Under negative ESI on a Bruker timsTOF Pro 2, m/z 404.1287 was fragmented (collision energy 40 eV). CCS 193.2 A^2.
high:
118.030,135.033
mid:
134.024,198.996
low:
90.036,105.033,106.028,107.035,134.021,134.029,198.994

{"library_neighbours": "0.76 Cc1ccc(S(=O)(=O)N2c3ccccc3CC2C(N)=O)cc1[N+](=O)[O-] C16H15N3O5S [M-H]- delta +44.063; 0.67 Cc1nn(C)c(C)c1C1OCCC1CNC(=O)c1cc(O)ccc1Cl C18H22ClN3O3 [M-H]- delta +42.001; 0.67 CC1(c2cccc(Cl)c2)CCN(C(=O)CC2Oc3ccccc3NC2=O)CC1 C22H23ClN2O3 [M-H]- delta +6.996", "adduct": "[M-H]-", "candidate_formulas": "C19H23N3O5S (+0.3 ppm), C18H21FN5O3P (-1.5 ppm), C22H28ClNS2 (+2.0 ppm), C15H23N3O10 (-5.8 ppm), C16H27N3O5S2 (-8.0 ppm); 144 CHNOPSFCl formulas within 10 ppm", "formula": "C19H23N3O5S", "fragments": "135.033 C7H5NO2-; 134.024 C7H4NO2-; 118.030 C7H4NO-; 90.036 C6H4N-", "smiles": "Cc1ccc(S(=O)(=O)N(CCN2CCOCC2)c2ccccc2)cc1[N+](=O)[O-]"}
